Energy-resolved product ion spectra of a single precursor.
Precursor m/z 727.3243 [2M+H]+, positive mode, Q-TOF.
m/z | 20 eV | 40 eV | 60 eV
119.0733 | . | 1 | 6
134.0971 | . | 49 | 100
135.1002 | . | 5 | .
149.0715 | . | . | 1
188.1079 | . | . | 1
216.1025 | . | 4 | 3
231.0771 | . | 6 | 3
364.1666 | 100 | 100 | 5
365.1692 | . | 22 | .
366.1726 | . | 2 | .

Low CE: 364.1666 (C21H22N3O3+) most intense. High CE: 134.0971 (C9H12N+) most intense.
formula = C21H21N3O3
smiles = N1(C(=O)C2CC(=O)N(c3ccccc3CC)C2)CC(=O)Nc2ccccc21
